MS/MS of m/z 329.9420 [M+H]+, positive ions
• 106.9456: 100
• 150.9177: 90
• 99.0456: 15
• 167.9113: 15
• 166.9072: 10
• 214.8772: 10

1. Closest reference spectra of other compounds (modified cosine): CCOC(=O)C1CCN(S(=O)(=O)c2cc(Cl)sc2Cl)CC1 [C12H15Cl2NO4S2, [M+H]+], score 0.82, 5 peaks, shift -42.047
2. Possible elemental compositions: C9H9Cl2NO4S2 (-0.9 ppm), C8HClFN7OS2 (-2.8 ppm), C8H6ClFNO6PS (+6.5 ppm), C11H5ClNO5PS (+9.9 ppm); 41 CHNOPSFCl formulas within 10 ppm
3. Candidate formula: C9H9Cl2NO4S2
4. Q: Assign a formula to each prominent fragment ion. 214.8772 C4HCl2O2S2+; 150.9177 C4HCl2S+; 99.0456 C5H7O2+
5. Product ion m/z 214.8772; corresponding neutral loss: C5H9NO2
6. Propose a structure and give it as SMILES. O=C(O)C1CC(NS(=O)(=O)c2cc(Cl)sc2Cl)C1
7. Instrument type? Bruker timsTOF Pro 2
8. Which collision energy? 40 eV
9. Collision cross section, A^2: 162.9
